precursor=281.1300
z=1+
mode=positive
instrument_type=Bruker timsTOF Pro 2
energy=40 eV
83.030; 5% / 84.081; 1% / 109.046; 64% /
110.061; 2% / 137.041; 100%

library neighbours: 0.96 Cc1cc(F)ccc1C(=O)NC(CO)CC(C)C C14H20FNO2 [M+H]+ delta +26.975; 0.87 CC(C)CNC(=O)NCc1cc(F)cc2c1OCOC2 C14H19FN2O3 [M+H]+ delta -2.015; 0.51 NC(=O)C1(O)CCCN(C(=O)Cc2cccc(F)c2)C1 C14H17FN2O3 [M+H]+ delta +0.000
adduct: [M+H]+
candidate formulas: C14H17FN2O3 (+1.4 ppm), C10H16N8S (+3.1 ppm), C7H14F2N8O2 (+6.9 ppm); 24 CHNOPSFCl formulas within 10 ppm
formula: C14H17FN2O3
fragments: 137.041 C8H6FO+; 109.046 C7H6F+
smiles: Cc1cc(F)cc(C(=O)N2CCCC(O)(C(N)=O)C2)c1
